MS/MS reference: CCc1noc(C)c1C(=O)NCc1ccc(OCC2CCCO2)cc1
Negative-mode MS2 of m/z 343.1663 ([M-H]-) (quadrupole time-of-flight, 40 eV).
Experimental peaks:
m/z 110.0605 ... 1.00 C6H8NO- / 82.0296 ... 0.85 C4H4NO- / 152.0593 ... 0.25 C7H8N2O2- / 120.0430 ... 0.14 / 65.9986 ... 0.12 / 172.0437 ... 0.09 / 120.0451 ... 0.09 C7H6NO- / 138.0423 ... 0.08 C6H6N2O2-.
Collision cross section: 196.5
